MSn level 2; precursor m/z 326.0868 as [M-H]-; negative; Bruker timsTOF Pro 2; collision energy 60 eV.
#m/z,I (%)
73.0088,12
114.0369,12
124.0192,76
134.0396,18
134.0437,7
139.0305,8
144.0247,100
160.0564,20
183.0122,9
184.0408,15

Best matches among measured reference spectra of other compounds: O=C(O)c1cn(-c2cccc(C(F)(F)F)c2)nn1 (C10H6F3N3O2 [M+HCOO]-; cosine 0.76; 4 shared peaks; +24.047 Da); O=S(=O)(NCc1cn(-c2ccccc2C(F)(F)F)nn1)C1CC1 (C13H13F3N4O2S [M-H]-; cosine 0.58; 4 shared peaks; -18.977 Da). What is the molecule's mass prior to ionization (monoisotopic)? 327.0943. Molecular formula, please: C13H12F3N5O2. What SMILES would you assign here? NC(=O)CCNC(=O)c1cn(-c2ccccc2C(F)(F)F)nn1.
